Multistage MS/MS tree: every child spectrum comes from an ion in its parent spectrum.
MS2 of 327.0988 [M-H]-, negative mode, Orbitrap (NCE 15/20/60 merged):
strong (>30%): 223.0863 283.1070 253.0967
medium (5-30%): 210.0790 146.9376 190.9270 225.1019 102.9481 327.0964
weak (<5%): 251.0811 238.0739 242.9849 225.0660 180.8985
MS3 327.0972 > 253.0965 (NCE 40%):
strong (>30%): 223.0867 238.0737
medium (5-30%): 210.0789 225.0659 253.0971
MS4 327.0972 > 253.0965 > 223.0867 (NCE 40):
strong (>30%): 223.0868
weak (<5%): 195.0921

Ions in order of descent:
C17H15N2O5- -(C2H2O3)-> C15H13N2O2- -(CH2O)-> C14H11N2O-
1. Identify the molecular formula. C17H16N2O5
2. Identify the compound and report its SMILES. COc1cc2nc(O)c3c(C)nc(C)c(C(=O)O)c3c2cc1OC
